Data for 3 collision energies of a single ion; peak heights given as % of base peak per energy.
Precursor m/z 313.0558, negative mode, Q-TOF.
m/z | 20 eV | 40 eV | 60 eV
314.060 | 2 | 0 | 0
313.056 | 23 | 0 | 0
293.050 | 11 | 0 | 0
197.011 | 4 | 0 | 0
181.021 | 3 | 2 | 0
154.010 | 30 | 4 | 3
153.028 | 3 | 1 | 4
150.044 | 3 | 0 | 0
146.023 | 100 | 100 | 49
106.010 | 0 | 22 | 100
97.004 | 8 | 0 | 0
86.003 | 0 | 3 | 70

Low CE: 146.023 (C6H3F3N-) most intense. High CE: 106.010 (C6HFN-) most intense.
Q: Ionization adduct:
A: [M-H]-
Q: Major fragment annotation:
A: 293.050 C12H7F2N4O3-, 154.010 C7H2F2NO-, 146.023 C6H3F3N-, 106.010 C6HFN-
Q: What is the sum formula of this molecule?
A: C12H9F3N4O3
Q: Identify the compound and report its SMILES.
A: Cc1noc(CNC(=O)C(=O)Nc2cc(F)c(F)cc2F)n1
Q: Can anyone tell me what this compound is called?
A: N-[(3-methyl-1,2,4-oxadiazol-5-yl)methyl]-N'-(2,4,5-trifluorophenyl)ethanediamide
